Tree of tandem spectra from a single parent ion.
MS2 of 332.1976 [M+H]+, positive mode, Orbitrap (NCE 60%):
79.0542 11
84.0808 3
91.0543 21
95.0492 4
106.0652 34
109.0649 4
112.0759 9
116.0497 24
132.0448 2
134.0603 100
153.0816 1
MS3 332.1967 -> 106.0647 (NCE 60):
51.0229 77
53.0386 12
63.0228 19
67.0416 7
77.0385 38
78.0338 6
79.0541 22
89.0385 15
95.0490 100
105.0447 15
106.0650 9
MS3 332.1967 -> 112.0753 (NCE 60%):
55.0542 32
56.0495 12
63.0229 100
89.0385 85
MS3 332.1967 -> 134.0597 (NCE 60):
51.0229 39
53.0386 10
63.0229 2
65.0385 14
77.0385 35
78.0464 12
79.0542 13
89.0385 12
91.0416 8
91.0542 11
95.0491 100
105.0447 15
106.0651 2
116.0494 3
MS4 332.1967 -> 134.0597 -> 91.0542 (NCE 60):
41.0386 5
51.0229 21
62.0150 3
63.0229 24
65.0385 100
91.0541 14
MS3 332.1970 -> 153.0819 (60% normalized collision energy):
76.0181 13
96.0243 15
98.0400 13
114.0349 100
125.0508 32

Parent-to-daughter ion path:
C18H26N3O3+ -(C11H18N2O3)-> C7H8N+
C18H26N3O3+ -(C12H16N2O2)-> C6H10NO+
C18H26N3O3+ -(C10H18N2O2)-> C8H8NO+ -(CHNO)-> C7H7+
FORMULA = C18H25N3O3
SMILES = CNc1ccccc1C(=O)N1CCC(C(=O)N2CCOCC2)CC1
